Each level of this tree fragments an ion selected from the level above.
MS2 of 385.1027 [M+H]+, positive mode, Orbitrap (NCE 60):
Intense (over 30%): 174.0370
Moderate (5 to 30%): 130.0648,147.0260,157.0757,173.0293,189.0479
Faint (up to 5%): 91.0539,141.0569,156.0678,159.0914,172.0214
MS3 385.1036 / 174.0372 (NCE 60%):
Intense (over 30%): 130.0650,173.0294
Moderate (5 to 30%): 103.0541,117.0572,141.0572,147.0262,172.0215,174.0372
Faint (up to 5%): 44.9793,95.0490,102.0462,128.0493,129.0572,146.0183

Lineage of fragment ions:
C20H21N2O2S2+, minus C10H13NO2S gives C10H8NS+
Formula: C20H20N2O2S2. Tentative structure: c12ccc(S(=O)(=O)NCc3cccnc3-c3cccs3)cc1CCCC2.
